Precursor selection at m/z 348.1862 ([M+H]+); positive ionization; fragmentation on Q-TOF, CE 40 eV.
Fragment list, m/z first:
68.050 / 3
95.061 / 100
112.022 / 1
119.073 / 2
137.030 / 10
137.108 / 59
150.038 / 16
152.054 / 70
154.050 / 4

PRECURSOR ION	C17H26N5OS+
FORMULA	C17H25N5OS
RDBE	8
SMILES	c1(C(C)NC(=O)NC(c2nc(C)cs2)C2CC2)cnn(C(C)C)c1
